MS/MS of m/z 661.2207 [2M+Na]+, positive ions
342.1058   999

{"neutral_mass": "319.1155", "formula": "C16H18FN3OS", "instrument": "Bruker timsTOF Pro 2", "collision_energy": "stepped 20/40/60 eV", "ccs": "243.2"}
